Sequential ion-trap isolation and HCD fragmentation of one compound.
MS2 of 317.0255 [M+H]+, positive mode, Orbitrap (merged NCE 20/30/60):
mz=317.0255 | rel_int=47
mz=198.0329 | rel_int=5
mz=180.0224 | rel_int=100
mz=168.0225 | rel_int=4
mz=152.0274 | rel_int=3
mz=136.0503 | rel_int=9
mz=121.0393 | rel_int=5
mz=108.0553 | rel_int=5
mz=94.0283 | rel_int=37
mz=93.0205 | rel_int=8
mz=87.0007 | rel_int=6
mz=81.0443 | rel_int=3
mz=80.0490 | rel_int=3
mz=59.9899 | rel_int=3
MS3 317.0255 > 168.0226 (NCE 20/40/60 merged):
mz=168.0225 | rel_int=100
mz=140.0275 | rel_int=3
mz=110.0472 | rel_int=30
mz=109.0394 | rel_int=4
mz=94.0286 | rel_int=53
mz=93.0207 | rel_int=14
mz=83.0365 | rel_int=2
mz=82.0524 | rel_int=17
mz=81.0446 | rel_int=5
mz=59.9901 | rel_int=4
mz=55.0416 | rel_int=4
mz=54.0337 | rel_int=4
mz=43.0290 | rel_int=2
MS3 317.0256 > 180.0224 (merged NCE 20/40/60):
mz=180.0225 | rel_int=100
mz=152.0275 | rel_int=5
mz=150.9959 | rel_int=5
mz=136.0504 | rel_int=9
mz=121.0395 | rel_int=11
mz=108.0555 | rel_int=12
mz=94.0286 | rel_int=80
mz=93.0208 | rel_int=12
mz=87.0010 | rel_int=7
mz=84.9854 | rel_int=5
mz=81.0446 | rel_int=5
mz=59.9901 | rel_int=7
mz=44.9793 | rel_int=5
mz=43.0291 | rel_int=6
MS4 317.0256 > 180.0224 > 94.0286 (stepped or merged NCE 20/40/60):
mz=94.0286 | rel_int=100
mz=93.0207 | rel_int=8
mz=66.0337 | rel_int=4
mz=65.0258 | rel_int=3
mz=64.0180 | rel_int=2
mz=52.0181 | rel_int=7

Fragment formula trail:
C14H10ClN4OS+ -(C8H4ClN)-> C6H6N3OS+
C14H10ClN4OS+ -(C7H4ClN)-> C7H6N3OS+
Formula: C14H9ClN4OS
Putative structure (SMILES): Clc1ccccc1C1=Nn2c(nnc2-c2ccco2)SC1
Record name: 6-(2-chlorophenyl)-3-(furan-2-yl)-7H-[1,2,4]triazolo[3,4-b][1,3,4]thiadiazine
